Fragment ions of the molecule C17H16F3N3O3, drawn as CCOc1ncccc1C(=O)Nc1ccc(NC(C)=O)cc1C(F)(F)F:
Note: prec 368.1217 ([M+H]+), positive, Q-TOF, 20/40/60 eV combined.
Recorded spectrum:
94.0295/23
122.0245/100
150.0558/44
300.0776/11
322.0800/12
340.0908/7
348.1154/6
368.1224/10
Ion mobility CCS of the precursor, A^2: 181.2
